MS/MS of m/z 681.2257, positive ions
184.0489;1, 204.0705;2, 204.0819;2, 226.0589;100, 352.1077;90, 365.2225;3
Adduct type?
[2M+Na]+
Give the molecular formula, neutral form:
C17H16FN3O3
Peak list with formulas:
226.0589 C10H9N3NaO2+
Proposed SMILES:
c1cnc2c(c1C)NC(=O)CN2C(=O)COc1cc(C)ccc1F
MS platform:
Bruker timsTOF Pro 2
Which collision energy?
40 eV
Collision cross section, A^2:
257.7
